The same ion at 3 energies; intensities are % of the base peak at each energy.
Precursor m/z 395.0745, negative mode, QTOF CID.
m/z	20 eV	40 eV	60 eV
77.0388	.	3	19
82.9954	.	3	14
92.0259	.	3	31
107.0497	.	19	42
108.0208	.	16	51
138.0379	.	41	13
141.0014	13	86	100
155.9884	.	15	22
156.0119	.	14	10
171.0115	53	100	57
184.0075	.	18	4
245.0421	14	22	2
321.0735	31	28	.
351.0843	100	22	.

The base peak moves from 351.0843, C16H19N2O3S2-, at the lowest energy to 141.0014, C6H5O2S-, at the highest.
Question: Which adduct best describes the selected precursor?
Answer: [M-H]-
Question: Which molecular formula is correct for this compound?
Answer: C17H20N2O5S2
Question: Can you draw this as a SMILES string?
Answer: COc1ccc(S(=O)(=O)N2CCN(Cc3csc(C(=O)O)c3)CC2)cc1
Question: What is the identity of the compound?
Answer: 4-{[4-(4-methoxybenzenesulfonyl)piperazin-1-yl]methyl}thiophene-2-carboxylic acid
